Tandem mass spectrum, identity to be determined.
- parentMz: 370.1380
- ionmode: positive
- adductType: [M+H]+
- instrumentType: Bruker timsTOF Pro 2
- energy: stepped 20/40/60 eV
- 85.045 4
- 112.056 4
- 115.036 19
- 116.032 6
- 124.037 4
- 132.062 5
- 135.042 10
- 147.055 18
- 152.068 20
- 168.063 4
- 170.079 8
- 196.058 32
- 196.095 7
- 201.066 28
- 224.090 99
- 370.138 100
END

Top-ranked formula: C17H18F3N3O3
Report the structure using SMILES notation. O=C(CCn1cnc2ccccc2c1=O)N1CCCC(O)(C(F)(F)F)C1
